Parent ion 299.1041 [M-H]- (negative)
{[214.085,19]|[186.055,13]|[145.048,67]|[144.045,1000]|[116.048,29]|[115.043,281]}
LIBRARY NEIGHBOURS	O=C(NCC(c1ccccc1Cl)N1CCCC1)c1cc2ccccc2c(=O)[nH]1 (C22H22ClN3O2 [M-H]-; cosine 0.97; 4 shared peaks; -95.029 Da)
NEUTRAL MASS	300.1110
FORMULA	C16H16N2O4
SMILES	CC(NC(=O)c1ccc(-c2cnco2)cc1)(C(=O)O)C1CC1
INSTRUMENT	Bruker timsTOF Pro 2
COLLISION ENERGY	40 eV
CCS	176.8
